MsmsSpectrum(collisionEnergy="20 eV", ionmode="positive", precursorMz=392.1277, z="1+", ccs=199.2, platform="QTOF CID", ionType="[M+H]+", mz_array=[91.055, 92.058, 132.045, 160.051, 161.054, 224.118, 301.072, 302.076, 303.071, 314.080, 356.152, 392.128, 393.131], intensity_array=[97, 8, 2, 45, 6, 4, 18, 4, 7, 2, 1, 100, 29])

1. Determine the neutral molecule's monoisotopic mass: 391.1200
2. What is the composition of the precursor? C21H19ClN5O+
3. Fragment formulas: 301.072 C14H12ClN5O+, 160.051 C8H6N3O+, 91.055 C7H7+
4. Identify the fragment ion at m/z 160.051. C8H6N3O+
5. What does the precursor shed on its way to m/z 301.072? C7H7
6. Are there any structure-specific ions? 91.055 = benzyl/tropylium
7. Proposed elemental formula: C21H18ClN5O
8. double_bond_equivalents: 15
9. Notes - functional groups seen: amide; aniline nitrogen; benzene ring; aryl chloride
10. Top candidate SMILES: c1cc2c(cc1C(=O)Nc1ccc(NCc3ccccc3)c(Cl)c1)nnn2C
